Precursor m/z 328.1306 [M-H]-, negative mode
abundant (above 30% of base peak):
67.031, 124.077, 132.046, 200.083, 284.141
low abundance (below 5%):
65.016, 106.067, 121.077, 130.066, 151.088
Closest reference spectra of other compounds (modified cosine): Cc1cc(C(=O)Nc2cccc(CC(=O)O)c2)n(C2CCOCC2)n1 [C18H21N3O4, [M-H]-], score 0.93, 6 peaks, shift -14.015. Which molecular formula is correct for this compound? C17H19N3O4. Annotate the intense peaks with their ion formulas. 284.141 C16H18N3O2-, 132.046 C8H6NO-, 67.031 C3H3N2-. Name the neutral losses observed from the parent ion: CO2 (carbon dioxide) to 284.141. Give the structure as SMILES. O=C(O)Cc1cccc(NC(=O)c2ccn(C3CCOCC3)n2)c1. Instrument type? Bruker timsTOF Pro 2. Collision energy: 40 eV. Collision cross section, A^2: 181.6.
